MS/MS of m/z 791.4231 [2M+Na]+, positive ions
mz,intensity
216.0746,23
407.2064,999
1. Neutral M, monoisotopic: 384.2161
2. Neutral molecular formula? C21H28N4O3
3. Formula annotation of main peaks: 407.2064 C21H28N4NaO3+
4. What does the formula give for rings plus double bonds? 10
5. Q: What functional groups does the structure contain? urea; benzene ring; pyrazole
6. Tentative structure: C(C1CCOC1)n1nccc1NC(=O)N1CCc2cc(OCCC)ccc2C1
7. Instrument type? Bruker timsTOF Pro 2
8. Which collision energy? stepped 20/40/60 eV
9. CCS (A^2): 285.9
